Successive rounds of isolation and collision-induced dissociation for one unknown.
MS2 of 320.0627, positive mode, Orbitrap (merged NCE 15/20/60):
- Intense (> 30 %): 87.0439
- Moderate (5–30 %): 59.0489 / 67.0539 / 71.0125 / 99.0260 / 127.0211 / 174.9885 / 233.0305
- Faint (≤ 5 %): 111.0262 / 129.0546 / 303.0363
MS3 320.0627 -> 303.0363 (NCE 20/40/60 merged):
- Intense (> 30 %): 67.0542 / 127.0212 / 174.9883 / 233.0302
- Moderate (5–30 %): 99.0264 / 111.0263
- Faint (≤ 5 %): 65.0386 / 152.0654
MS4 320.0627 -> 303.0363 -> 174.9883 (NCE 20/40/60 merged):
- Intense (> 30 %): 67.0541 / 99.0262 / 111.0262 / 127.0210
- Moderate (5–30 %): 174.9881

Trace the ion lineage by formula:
C12H18NO5S2+ -(H3N)-> C12H15O5S2+ -(C6H8O3)-> C6H7O2S2+
Adduct: [M+H]+
Formula: C12H17NO5S2
Smiles: c1(S(=O)(=O)NC(=O)CC2OCCCO2)cc(C)c(C)s1
Name: N-[(4,5-dimethylthiophen-2-yl)sulfonyl]-2-(1,3-dioxan-2-yl)acetamide
